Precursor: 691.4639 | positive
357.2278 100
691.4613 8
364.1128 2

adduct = [2M+Na]+
formula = C18H30N4O2
rdbe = 6
instrument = Bruker timsTOF Pro 2
collision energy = 20 eV
ccs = 254.9
